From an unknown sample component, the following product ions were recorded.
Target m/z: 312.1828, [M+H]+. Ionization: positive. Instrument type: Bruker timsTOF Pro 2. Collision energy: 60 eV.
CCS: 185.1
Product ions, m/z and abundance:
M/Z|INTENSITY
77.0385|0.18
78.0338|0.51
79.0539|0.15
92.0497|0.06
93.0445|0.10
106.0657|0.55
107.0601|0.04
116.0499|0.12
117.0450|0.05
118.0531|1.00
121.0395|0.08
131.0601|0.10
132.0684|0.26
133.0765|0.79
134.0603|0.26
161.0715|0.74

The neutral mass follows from [M+H]+ as 312.1828 - 1.0073 = 311.1755 Da.
Neutral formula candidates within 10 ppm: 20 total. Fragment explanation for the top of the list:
C14H22FN5O2 -0.7 ppm, 100%
C15H26N3O2P -2.4 ppm, 100%
C17H21N5O +2.9 ppm, 100%
Tie-break: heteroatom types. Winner C17H21N5O (+2.9 ppm, RDBE 10); runner-up C14H22FN5O2 needs more element kinds.
Going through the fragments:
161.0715 C9H9N2O+, loss of C8H13N3
133.0765 C8H9N2+, loss of C9H13N3O
118.0531 C7H6N2+, loss of C10H16N3O
106.0657 C7H8N+, loss of C10H14N4O
78.0338 C5H4N+, loss of C12H18N4O
Possible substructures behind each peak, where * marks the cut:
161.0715 *C(=O)c1ccc(NC2CC2)nc1
133.0765 *c1ccc(NC2CC2)nc1
78.0338 *c1ccc(*)nc1
The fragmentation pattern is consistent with c1(NC2CC2)ccc(C(=O)N2CCC(n3ccnc3)CC2)cn1, formula C17H21N5O.
